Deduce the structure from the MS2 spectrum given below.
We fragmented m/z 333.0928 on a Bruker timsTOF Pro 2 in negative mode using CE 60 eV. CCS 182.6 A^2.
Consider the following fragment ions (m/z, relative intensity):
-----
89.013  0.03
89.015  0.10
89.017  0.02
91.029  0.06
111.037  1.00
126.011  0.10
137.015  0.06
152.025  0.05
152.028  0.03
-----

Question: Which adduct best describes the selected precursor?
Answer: [M-H]-
Question: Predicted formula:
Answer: C16H16ClFN4O
Question: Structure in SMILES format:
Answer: O=C(Nc1ccncc1F)N1CCN(c2cccc(Cl)c2)CC1
